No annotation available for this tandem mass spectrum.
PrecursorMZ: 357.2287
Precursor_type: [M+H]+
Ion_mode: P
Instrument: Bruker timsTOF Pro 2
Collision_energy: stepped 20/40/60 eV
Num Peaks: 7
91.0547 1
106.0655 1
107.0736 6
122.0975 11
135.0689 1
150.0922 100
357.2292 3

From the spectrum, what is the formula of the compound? C20H28N4O2. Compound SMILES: COc1cc(C)c(CN2CC3CCCC3(c3nnc(CC)o3)C2)c(C)n1.
